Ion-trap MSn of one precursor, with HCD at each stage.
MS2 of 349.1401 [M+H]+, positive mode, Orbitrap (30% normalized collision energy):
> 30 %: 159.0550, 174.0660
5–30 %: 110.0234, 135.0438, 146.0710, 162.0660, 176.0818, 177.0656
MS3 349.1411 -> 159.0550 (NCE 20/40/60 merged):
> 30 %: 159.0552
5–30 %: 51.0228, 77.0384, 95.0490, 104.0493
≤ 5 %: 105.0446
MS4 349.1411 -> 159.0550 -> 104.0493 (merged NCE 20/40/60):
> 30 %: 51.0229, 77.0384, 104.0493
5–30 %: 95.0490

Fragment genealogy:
C18H17N6O2+ -(C9H10N4O)-> C9H7N2O+ -(C2HNO)-> C7H6N+
FORMULA	C18H16N6O2
SMILES	Cn1nc(C(=O)N2CCc3nc4cc[nH]n4c(=O)c3C2)c2ccccc21
